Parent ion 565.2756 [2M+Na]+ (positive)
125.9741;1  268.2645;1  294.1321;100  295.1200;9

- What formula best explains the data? C14H17N5O
- What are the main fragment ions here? 294.1321 C14H17N5NaO+
- Anyone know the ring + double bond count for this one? 9
- Instrument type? Bruker timsTOF Pro 2
- Which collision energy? 20/40/60 eV combined
